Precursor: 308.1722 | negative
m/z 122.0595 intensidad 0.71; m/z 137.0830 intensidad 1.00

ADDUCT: [M+HCOO]-
NEUTRAL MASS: 263.1746
CANDIDATE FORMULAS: C13H29NS2 (-0.6 ppm), C13H21N5O (-2.3 ppm), C10H22FN5O2 (-6.7 ppm), C13H26FNOS (+7.9 ppm); 7 CHNOPSFCl formulas within 10 ppm
FORMULA: C13H21N5O
SMILES: CC(NC(=O)Nc1cnc(N(C)C)nc1)C1CCC1
NAME: 3-(1-cyclobutylethyl)-1-[2-(dimethylamino)pyrimidin-5-yl]urea
INSTRUMENT: Bruker timsTOF Pro 2
COLLISION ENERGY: 40 eV
CCS: 179.6
